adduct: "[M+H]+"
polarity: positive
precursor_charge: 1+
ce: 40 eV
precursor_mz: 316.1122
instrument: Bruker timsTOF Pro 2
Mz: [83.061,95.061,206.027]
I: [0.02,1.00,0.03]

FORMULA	C16H17N3O2S
FRAGMENTS	206.027 C10H8NO2S+; 95.061 C5H7N2+
SMILES	N(Cc1nccn1C)c1ccc2sc(C(=O)OCC)cc2c1
